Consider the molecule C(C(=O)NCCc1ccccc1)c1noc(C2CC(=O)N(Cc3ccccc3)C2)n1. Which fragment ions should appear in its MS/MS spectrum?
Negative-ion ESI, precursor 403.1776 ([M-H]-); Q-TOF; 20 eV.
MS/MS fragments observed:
moz 200.0714; height 1000 / moz 202.0987; height 919 /
moz 256.1096; height 704 / moz 403.1782; height 689 /
moz 98.0360; height 411 / moz 215.0825; height 166 /
moz 241.0853; height 151 / moz 299.1149; height 148 /
moz 123.0555; height 65 / moz 160.0769; height 50 /
moz 187.0862; height 39 / moz 188.0706; height 27
CCS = 199.6
